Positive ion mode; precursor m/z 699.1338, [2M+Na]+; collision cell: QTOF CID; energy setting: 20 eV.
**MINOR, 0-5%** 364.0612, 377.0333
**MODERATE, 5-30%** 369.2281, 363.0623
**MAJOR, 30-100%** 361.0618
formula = C18H14N2O3S
fragments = 361.0618 C18H14N2NaO3S+
